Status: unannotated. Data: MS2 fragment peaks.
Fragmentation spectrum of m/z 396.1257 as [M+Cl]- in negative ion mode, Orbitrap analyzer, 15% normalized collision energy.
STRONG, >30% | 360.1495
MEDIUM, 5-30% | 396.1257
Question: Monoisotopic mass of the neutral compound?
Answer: 361.1572
Question: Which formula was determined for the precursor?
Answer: C17H23ClN5O2S-
Question: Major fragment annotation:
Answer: 360.1495 C17H22N5O2S-
Question: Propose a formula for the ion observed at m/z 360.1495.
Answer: C17H22N5O2S-
Question: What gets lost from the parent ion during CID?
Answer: ClH (hydrogen chloride) to 360.1495
Question: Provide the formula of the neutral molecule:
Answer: C17H23N5O2S
Question: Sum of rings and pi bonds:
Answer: 9
Question: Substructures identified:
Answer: sulfonamide; pyridine; pyrimidine
Question: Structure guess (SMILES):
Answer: Cc1nc(NC2CCCC2CNS(C)(=O)=O)cc(-c2ccccn2)n1
